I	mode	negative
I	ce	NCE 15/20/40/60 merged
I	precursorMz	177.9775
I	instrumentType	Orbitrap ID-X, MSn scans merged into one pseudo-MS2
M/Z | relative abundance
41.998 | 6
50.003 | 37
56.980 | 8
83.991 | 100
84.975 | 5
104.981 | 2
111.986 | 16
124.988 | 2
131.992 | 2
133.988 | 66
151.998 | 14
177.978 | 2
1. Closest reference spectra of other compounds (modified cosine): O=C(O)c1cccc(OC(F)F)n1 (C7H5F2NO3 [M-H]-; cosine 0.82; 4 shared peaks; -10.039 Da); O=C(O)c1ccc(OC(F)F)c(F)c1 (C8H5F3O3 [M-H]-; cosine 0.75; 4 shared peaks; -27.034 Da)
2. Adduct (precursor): [M-H]-
3. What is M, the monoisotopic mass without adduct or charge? 178.9853
4. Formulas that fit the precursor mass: C5H3F2NO2S (-2.7 ppm), C8H2FNOS (+3.7 ppm)
5. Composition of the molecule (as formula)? C5H3F2NO2S
6. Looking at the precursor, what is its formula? C5H2F2NO2S-
7. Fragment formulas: 133.988 C4H2F2NS-; 111.986 C4H2NOS-; 83.991 C3H2NS-
8. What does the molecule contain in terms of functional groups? carboxylic acid, thiazole
9. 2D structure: O=C(O)C(F)(F)c1nccs1
